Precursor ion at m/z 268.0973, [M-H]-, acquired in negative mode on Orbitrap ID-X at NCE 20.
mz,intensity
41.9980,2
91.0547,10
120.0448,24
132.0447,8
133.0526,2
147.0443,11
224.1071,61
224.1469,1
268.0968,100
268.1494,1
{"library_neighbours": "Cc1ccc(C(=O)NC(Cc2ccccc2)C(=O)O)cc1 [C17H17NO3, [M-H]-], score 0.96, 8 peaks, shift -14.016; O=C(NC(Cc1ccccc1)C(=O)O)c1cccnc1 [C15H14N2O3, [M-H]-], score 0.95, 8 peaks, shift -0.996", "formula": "C16H15NO3", "fragments": "224.1071 C15H14NO-; 147.0443 C9H7O2-; 132.0447 C8H6NO-; 120.0448 C7H6NO-; 91.0547 C7H7-", "groups": "carboxylic acid, amide, benzene ring", "name": "N-Benzoyl-l-phenylalanine", "smiles": "O=C(NC(Cc1ccccc1)C(=O)O)c1ccccc1", "reported_from": "Penicillium brevicompactum"}
